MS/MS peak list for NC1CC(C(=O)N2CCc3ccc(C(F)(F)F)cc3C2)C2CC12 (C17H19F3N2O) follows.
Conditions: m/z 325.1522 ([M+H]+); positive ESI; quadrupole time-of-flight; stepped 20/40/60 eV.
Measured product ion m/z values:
228.064   100%, 308.127   61%
325.153   55%, 210.054   44%
185.058   32%, 165.052   23%
190.047   18%, 200.069   8%
208.057   7%, 116.063   5%
145.046   5%, 141.058   5%
183.043   4%, 164.044   4%
202.085   4%, 160.058   4%
Ion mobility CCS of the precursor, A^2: 179.0
